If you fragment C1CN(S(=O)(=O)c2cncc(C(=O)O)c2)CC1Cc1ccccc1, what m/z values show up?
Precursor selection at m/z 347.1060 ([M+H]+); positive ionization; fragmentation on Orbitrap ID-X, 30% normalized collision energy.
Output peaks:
major: [160.1116]
moderate: [143.0851	188.0008]
minor: [68.0491	124.0389	140.0338]
